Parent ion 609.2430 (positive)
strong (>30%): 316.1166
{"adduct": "[2M+Na]+", "neutral_mass": "293.1263", "formula": "C15H19NO5", "fragments": "316.1166 C15H19NNaO5+", "instrument": "Bruker timsTOF Pro 2", "collision_energy": "20 eV", "ccs": "226.3"}
